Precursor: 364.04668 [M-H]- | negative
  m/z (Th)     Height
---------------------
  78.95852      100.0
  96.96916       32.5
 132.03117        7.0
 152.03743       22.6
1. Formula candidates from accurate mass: C11H13ClFN5O6 (+0.3 ppm), C10H13FN5O7P (+0.8 ppm), C19H11NO7 (+1.1 ppm), C13H12N5O6P (+3.9 ppm); 63 CHNOPSFCl formulas within 5 ppm
2. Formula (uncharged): C10H13FN5O7P
3. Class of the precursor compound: Purine nucleotides / Purine ribonucleotides
4. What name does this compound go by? fludarabine phosphate
5. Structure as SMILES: Nc1nc(F)nc2c1ncn2C1OC(COP(=O)(O)O)C(O)C1O
6. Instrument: Orbitrap ID-X
7. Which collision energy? NCE 60
